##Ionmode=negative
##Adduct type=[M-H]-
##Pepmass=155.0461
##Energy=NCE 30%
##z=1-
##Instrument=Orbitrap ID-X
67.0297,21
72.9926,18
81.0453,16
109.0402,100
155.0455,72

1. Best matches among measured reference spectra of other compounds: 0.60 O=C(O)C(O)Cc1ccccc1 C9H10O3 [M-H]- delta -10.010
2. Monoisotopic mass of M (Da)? 156.0535
3. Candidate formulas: C4H10F2N2S (+0.6 ppm), C6H8N2O3 (-0.7 ppm)
4. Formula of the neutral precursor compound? C6H8N2O3
5. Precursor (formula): C6H7N2O3-
6. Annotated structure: Cn1cncc1C(O)C(=O)O
